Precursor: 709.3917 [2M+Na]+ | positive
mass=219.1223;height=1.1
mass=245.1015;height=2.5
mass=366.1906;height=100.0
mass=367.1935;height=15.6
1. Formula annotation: C18H25N5O2
2. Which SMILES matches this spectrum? c1(=O)n(CCCNC(=O)NC(C)c2ccccc2)nc2n1CCCC2
3. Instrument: Bruker timsTOF Pro 2
4. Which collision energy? 20/40/60 eV combined
5. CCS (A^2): 263.9
